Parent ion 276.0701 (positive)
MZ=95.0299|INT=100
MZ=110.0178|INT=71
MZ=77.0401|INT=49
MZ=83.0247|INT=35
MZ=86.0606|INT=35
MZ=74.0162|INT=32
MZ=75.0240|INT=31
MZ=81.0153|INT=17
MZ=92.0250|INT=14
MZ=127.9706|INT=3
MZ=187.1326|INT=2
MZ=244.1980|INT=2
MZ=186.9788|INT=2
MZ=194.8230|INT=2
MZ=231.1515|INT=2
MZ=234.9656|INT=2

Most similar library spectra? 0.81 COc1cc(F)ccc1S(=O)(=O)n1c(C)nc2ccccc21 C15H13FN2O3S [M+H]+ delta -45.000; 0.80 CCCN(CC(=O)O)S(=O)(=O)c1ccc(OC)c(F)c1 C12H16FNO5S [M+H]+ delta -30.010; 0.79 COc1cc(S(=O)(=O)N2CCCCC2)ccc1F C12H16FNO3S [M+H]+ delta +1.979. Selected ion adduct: [M+H]+. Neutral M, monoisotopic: 275.0628. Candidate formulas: C11H14FNO4S (+0.2 ppm), C7H13N7OS2 (+1.9 ppm), C6H15ClFN5O2S (+3.4 ppm), C10H13NO8 (-4.7 ppm), C10H17Cl2F2NO (-9.8 ppm); 36 CHNOPSFCl formulas within 10 ppm. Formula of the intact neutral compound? C11H14FNO4S. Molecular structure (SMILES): COc1cc(S(=O)(=O)N2CCOCC2)ccc1F. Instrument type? Bruker timsTOF Pro 2. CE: 60 eV. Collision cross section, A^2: 155.2.
